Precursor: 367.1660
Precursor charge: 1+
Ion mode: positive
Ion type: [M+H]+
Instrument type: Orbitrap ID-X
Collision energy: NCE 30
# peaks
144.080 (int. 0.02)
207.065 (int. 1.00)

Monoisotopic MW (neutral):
366.1580
Which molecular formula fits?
C21H22N2O4
Fragment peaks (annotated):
207.065 C11H11O4+
Compound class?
Organoheterocyclic compounds > Indoles and derivatives
Canonical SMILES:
[nH]1cc(CCNC(=O)c2cc3c(cc2OC)OCCCO3)c2ccccc12
